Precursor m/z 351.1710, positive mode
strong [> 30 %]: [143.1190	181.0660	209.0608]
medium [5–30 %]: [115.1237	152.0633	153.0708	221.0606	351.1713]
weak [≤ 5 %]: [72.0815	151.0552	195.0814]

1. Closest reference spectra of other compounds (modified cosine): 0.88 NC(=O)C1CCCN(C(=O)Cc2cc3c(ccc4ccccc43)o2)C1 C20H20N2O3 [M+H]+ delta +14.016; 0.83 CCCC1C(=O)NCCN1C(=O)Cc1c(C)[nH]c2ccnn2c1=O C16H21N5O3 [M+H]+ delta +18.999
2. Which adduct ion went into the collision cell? [M+H]+
3. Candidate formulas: C12H24FN6O3P (+1.6 ppm), C21H22N2O3 (+1.9 ppm), C19H21F3N2O (+8.9 ppm), C11H26N8OS2 (-9.6 ppm); 55 CHNOPSFCl formulas within 10 ppm
4. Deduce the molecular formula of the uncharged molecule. C21H22N2O3
5. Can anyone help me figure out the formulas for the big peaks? 209.0608 C14H9O2+, 181.0660 C13H9O+, 153.0708 C12H9+, 152.0633 C12H8+, 143.1190 C7H15N2O+
6. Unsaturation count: 12
7. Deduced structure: CCN1CCCN(C(=O)Cc2cc3c(ccc4ccccc43)o2)CC1=O
8. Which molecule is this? 1-ethyl-4-(2-{naphtho[2,1-b]furan-2-yl}acetyl)-1,4-diazepan-2-one
9. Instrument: Bruker timsTOF Pro 2
10. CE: 20/40/60 eV combined
11. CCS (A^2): 174.4
